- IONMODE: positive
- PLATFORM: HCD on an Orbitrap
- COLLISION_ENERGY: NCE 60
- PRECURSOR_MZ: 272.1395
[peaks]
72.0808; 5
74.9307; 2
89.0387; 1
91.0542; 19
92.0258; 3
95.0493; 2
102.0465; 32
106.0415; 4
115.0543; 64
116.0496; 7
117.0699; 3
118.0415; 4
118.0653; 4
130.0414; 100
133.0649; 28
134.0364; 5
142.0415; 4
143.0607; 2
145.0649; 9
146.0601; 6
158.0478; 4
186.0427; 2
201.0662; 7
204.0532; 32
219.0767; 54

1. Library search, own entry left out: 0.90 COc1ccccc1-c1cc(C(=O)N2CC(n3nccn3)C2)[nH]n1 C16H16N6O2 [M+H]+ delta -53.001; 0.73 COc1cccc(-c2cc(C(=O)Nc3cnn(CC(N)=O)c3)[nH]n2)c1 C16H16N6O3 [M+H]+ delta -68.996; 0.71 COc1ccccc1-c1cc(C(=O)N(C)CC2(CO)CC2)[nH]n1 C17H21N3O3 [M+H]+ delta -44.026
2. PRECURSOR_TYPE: [M+H]+
3. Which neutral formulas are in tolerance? C15H17N3O2 (+0.5 ppm), C8H17N9S (-2.0 ppm), C12H21ClF3N (+2.8 ppm), C7H21N5O4S (+2.9 ppm), C10H18ClN7 (+3.7 ppm); 9 CHNOPSFCl formulas within 5 ppm
4. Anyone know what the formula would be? C15H17N3O2
5. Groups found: amide, methoxy, benzene ring, pyrazole
6. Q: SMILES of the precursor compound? COc1ccccc1-c1cc(C(=O)N2CC(C)C2)[nH]n1
